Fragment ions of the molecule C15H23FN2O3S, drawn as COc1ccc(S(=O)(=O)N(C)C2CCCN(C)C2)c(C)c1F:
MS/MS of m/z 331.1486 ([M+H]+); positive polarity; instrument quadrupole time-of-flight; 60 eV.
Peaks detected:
68.0497/7 [C4H6N+]  70.0653/68 [C4H8N+]  77.0388/3 [C6H5+]  80.0496/3 [C5H6N+]  81.0572/5 [C5H7N+]
82.0654/14 [C5H8N+]  83.0287/2  83.0610/7 [C4H7N2+]  83.0727/8 [C5H9N+]  84.0809/57 [C5H10N+]
91.0544/2 [C7H7+]  96.0376/6 [C6H5F+]  96.0809/31 [C6H10N+]  98.0970/100 [C6H12N+]  109.0451/10 [C7H6F+]
124.0331/5  128.0504/22  139.0560/10 [C8H8FO+]
